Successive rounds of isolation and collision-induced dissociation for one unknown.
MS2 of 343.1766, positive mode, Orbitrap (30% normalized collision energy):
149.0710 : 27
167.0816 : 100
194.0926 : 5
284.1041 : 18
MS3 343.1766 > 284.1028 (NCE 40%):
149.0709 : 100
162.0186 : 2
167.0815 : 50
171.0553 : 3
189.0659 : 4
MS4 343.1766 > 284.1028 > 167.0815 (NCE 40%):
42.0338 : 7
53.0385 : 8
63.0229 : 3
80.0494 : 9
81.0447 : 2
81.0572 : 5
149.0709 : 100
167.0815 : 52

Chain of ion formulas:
C18H23N4O3+ -(C3H9N)-> C15H14N3O3+
Question: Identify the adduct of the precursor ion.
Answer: [M+H]+
Question: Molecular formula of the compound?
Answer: C18H22N4O3
Question: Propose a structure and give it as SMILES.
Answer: c1(C(=O)Nc2ccc(OC(C)C)c(C(N)=O)c2)cc(C2CC2)n(C)n1
